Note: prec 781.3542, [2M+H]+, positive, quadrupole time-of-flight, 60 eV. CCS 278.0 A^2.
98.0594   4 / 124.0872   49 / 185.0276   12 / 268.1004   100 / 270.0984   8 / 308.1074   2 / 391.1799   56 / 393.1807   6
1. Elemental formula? C19H26N4O3S
2. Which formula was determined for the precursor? C38H53N8O6S2+
3. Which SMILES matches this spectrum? c1c(C)ccc(OC)c1S(=O)(=O)N1CCCCC1c1nnc2n1CCCC2
